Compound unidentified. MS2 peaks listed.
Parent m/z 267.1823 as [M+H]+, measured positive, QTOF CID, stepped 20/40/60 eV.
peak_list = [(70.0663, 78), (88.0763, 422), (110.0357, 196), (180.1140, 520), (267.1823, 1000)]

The [M+H]+ assignment implies a neutral mass of 267.1823 - 1.0073 = 266.1750 Da.
formula_candidates=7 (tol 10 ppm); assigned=C13H22N4O2; error=+2.8 ppm; rdbe=5
Observed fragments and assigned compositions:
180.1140 C9H14N3O+, loss of C4H9NO
110.0357 C4H4N3O+, loss of C9H19NO
88.0763 C4H10NO+, loss of C9H13N3O
70.0663 C4H8N+, loss of C9H15N3O2; pyrrolinium (proline/pyrrolidine immonium)
Interpreted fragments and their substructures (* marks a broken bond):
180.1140 *C(=O)Nc1ccn(CCC(C)C)n1
110.0357 *C(=O)Nc1ccn(*)n1
88.0763 *N1CCC(O)C1
70.0663 *C1CCN(*)C1
Compound: CC(C)CCn1ccc(NC(=O)N2CCC(O)C2)n1; Formula: C13H22N4O2
